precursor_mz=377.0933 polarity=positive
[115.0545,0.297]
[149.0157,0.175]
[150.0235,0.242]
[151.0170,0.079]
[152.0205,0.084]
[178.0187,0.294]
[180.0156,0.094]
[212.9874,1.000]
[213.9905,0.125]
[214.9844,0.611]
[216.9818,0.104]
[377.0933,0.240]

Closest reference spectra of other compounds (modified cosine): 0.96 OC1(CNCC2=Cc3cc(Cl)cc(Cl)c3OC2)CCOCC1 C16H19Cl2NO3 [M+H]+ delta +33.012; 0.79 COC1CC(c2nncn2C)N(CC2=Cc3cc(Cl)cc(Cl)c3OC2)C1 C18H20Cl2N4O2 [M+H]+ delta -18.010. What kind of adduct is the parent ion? [M+H]+. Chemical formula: C18H18Cl2N4O. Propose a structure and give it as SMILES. Clc1cc(Cl)c2c(c1)C=C(CN1CCN(c3cccnn3)CC1)CO2. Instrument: Bruker timsTOF Pro 2. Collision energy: stepped 20/40/60 eV. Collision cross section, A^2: 197.3.
